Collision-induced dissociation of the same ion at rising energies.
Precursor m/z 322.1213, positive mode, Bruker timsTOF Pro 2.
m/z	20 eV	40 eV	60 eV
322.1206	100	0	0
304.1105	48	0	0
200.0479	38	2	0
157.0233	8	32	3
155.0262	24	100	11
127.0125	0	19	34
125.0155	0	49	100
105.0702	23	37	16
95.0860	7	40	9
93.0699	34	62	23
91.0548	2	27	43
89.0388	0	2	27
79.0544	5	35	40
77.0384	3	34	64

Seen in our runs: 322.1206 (C17H21ClNO3+) tops the low-energy scan, 125.0155 (C7H6Cl+) tops the high-energy scan.
Q: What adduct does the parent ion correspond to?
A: [M+H-H2O]+
Q: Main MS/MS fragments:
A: 304.1105 C17H19ClNO2+, 200.0479 C9H11ClNO2+, 155.0262 C8H8ClO+, 125.0155 C7H6Cl+, 105.0702 C8H9+, 95.0860 C7H11+, 93.0699 C7H9+, 91.0548 C7H7+
Q: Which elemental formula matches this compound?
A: C17H22ClNO4
Q: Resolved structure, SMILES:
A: Cc1cc(Cl)ccc1OCC(=O)NCC1CC2CC1C(O)C2O
